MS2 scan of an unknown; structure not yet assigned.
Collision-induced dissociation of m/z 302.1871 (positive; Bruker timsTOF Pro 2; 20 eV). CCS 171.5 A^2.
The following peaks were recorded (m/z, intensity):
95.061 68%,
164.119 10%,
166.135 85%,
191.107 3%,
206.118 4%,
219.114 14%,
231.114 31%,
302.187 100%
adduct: [M+H]+
formula: C17H23N3O2
name: 8-methoxy-2,2-dimethyl-4-[(1-methyl-1H-imidazol-4-yl)methyl]-2,3,4,5-tetrahydro-1,4-benzoxazepine
smiles: COc1ccc2c(c1)OC(C)(C)CN(Cc1cn(C)cn1)C2
